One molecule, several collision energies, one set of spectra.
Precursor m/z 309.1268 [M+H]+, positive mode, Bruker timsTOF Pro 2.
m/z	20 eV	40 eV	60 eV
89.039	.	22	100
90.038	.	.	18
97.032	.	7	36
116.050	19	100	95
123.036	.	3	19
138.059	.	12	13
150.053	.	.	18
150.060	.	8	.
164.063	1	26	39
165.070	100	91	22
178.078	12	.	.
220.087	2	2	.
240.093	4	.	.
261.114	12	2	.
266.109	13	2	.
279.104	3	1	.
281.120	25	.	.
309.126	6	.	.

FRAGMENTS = 116.050 C8H6N+; 89.039 C7H5+
FORMULA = C16H13FN6
SMILES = Cc1nnnn1-c1cc(NCc2cccc(C#N)c2)ccc1F
